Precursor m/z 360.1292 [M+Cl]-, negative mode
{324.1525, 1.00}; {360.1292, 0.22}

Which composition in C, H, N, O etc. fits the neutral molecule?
C16H21F2N3O2
What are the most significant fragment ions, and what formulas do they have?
324.1525 C16H20F2N3O2-
In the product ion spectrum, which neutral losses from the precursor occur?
ClH (hydrogen chloride) to 324.1525
Give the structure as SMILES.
O=C(Nc1cnc2c(c1)CCCC2)N1CCC(F)(F)C(CO)C1
MS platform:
Orbitrap ID-X
CE:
NCE 15%
